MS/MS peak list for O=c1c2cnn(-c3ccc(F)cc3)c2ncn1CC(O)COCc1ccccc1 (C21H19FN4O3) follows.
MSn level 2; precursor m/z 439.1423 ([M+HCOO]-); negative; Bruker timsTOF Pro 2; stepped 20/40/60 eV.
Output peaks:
mass	159.036	229.054	243.069	393.136
height	45	999	201	291
ann	-	C11H6FN4O-	C12H8FN4O-	C21H18FN4O3-
CCS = 205.4
